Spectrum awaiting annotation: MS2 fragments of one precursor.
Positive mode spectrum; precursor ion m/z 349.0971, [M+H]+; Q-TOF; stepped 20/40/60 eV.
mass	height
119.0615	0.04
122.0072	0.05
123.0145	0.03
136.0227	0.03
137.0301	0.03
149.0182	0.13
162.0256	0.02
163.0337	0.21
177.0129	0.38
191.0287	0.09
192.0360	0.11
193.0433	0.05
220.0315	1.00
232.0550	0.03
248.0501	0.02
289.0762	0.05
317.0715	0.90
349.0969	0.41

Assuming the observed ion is [M+H]+, M is 349.0971 - 1.0073 = 348.0898 Da.
Taking C15H16N4O4S from the 107 candidates at 10 ppm (+1.7 ppm error, RDBE 10).
Main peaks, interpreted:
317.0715 C14H13N4O3S+, loss of methanol (CH4O)
289.0762 C13H13N4O2S+, loss of C2H4O2
193.0433 C9H9N2OS+, loss of C6H8N2O3
192.0360 C9H8N2OS+, loss of C6H9N2O3
191.0287 C9H7N2OS+, loss of C6H10N2O3
177.0129 C8H5N2OS+, loss of C7H12N2O3
163.0337 C8H7N2S+, loss of C7H10N2O4
149.0182 C7H5N2S+, loss of C8H12N2O4
Q: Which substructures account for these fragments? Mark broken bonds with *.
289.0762 *Cc1nc(*)c2c(C)c(C(=O)Nc3conc3C)sc2n1
177.0129 *c1nc(OC)c2c(C)c(*)sc2n1
Hence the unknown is c12c(OC)nc(COC)nc1sc(C(=O)Nc1conc1C)c2C, corresponding to C15H16N4O4S.
